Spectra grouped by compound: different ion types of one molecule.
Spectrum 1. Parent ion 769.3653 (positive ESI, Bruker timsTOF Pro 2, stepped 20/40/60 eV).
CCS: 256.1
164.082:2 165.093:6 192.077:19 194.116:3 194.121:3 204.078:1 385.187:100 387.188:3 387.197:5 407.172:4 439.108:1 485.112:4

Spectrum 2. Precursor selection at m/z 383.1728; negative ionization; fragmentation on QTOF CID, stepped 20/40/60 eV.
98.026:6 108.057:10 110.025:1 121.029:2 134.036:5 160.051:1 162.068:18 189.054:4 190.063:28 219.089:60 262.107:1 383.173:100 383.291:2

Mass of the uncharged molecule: 384.1790 from 769.3653 as [2M+H]+; 384.1801 from 383.1728 as [M-H]-.
Based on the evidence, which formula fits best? C20H24N4O4
Which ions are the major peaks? from the [M-H]- precursor, 219.089 C10H11N4O2-; 190.063 C9H8N3O2-; 162.068 C8H8N3O-; 108.057 C5H6N3-; 98.026 C4H4NO2-
Structure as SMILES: COc1ccc(CCN2CC(C(=O)Nc3ccc(N)nc3)CC2=O)cc1OC
